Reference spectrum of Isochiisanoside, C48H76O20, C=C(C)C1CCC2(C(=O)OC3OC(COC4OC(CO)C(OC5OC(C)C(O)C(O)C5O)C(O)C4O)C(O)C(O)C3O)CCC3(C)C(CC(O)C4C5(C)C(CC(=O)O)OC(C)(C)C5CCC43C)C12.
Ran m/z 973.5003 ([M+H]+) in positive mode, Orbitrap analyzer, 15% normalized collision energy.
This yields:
237.148: 22 "C14H21O3+", 309.117: 31 "C12H21O9+", 381.278: 51, 425.305: 218, 427.284: 80, 439.321: 134 "C29H43O3+", 467.315: 80 "C30H43O4+", 485.325: 999 "C30H45O5+", 503.332: 30, 647.378: 102 "C36H55O10+", 665.387: 43 "C36H57O11+"
